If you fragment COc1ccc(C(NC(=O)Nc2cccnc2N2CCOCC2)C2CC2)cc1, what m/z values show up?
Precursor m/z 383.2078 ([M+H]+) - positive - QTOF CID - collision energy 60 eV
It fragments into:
91.0553[0.74] C7H7+
103.0552[0.18] C8H7+
105.0708[0.21] C8H9+
107.0507[0.25] C7H7O+
115.0552[0.11] C9H7+
116.0628[0.12] C9H8+
117.0706[0.10] C9H9+
119.0513[0.12] C8H7O+
120.0563[0.11] C6H6N3+
121.0658[1.00] C8H9O+
127.0551[0.13] C10H7+
128.0632[0.33] C10H8+
129.0705[0.30] C10H9+
130.0780[0.16] C10H10+
131.0504[0.56] C9H7O+
133.0658[0.10] C9H9O+
145.0657[0.16] C10H9O+
146.0735[0.95] C8H8N3+
161.0972[0.36] C11H13O+
162.0671[0.12] C8H8N3O+
